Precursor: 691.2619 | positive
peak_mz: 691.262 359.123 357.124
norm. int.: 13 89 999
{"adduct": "[2M+Na]+", "neutral_mass": "334.1351", "formula": "C17H22N2O3S", "instrument": "Bruker timsTOF Pro 2", "collision_energy": "stepped 20/40/60 eV", "ccs": "260.9"}
